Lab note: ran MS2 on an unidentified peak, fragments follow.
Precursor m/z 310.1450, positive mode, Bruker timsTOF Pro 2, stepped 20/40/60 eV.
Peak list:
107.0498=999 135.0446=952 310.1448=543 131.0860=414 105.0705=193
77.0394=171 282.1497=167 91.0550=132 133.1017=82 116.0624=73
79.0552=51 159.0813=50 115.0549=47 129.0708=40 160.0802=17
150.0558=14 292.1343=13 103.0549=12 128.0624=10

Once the [M+H]+ adduct is accounted for, M = 310.1450 - 1.0073 = 309.1377 Da.
Formula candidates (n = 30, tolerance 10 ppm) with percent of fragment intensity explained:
C16H20FNO4 +0.3 ppm, 100%
C12H19N7OS +1.8 ppm, 100%
C19H19NO3 +4.0 ppm, 100%
C14H20ClN5O +6.7 ppm, 100%
Tie-break: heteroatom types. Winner C19H19NO3 (+4.0 ppm, RDBE 11); runner-up C16H20FNO4 needs more element kinds.
Fragments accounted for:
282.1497 C18H20NO2+, loss of carbon monoxide (CO)
135.0446 C8H7O2+, loss of C11H13NO
133.1017 C10H13+, loss of C9H7NO3
131.0860 C10H11+, loss of C9H9NO3
116.0624 C9H8+, loss of C10H12NO3
107.0498 C7H7O+, loss of C12H13NO2
105.0705 C8H9+, loss of C11H11NO3
91.0550 C7H7+, loss of C12H13NO3; benzyl/tropylium
77.0394 C6H5+, loss of C13H15NO3; phenyl
Fragment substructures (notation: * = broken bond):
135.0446 *Cc1ccc(C(=O)O)cc1
133.1017 *C1(c2cccc(C)c2)CC1
131.0860 *C1(c2cccc(C)c2)CC1
116.0624 *c1cccc(C2(*)CC2)c1
We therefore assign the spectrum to N(Cc1ccc(C(=O)O)cc1)C(=O)C1(c2cccc(C)c2)CC1, a compound of formula C19H19NO3.
